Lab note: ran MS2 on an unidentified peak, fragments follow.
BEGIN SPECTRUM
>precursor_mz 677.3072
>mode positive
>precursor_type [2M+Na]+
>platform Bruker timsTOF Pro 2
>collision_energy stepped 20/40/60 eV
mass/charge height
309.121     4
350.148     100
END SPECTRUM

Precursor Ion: C36H42N6NaO6+
Formula: C18H21N3O3
Rdbe: 10
Groups: amide, benzene ring
Name: 2-[(2,3-dihydro-1H-inden-5-yl)formamido]-N-(3,5-dimethyl-1,2-oxazol-4-yl)-N-methylacetamide
Smiles: Cc1noc(C)c1N(C)C(=O)CNC(=O)c1ccc2c(c1)CCC2
